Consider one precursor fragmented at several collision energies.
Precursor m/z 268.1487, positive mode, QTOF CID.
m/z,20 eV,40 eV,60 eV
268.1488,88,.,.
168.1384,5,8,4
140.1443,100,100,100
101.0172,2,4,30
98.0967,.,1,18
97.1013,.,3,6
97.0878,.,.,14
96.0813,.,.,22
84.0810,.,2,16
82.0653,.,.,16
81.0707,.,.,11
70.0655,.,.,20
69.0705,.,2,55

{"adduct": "[M+H]+", "fragments": "140.1443 C9H18N+; 101.0172 C3H5N2S+; 98.0967 C6H12N+; 97.0878 C6H11N+; 96.0813 C6H10N+; 84.0810 C5H10N+; 82.0653 C5H8N+; 81.0707 C6H9+", "formula": "C13H21N3OS", "smiles": "CCC1(C)CCCN(CC(=O)Nc2nccs2)C1"}
